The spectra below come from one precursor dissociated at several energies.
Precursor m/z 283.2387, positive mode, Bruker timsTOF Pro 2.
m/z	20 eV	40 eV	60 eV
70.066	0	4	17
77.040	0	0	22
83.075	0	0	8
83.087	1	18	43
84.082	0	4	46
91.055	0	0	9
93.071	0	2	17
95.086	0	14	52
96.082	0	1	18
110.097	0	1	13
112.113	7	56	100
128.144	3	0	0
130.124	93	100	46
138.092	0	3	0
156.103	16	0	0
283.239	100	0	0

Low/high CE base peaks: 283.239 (C16H31N2O2+) / 112.113 (C7H14N+).
Adduct: [M+H]+
Fragments: 156.103 C8H14NO2+; 130.124 C7H16NO+; 112.113 C7H14N+; 110.097 C7H12N+; 96.082 C6H10N+; 95.086 C7H11+; 93.071 C7H9+; 84.082 C5H10N+
Formula: C16H30N2O2
Smiles: C1CCCCCC1CNC(=O)N1CCCC(CO)CC1
